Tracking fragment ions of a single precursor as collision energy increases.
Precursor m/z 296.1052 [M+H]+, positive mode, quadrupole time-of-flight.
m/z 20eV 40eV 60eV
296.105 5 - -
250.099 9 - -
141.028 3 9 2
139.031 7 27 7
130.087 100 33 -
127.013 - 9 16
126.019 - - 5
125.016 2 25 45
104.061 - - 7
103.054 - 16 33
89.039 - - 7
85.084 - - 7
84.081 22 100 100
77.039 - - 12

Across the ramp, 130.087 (C6H12NO2+) is the base peak at the low end and 84.081 (C5H10N+) at the high end.
Formula: C15H18ClNO3
Smiles: O=C(O)C1CCCCN1C(=O)CCc1ccc(Cl)cc1
Name: (2R)-1-[3-(4-chlorophenyl)propanoyl]piperidine-2-carboxylic acid
